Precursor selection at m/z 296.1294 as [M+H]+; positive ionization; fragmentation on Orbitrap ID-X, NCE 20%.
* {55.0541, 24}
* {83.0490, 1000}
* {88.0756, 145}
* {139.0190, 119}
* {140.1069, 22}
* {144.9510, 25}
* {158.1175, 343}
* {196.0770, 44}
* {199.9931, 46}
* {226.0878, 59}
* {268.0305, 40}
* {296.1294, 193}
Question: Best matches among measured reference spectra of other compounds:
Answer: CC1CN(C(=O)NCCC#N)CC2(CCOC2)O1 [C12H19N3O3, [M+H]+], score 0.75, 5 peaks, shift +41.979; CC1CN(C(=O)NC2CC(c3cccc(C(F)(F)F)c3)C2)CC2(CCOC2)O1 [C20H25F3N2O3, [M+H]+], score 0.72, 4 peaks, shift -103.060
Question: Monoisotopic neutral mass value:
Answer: 295.1220
Question: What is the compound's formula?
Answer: C15H18FNO4
Question: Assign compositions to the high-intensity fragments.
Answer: 158.1175 C8H16NO2+; 88.0756 C4H10NO+; 83.0490 C5H7O+
Question: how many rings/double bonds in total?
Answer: 7
Question: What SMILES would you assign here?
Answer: CC1CN(C(=O)c2c(O)cccc2F)CC2(CCOC2)O1
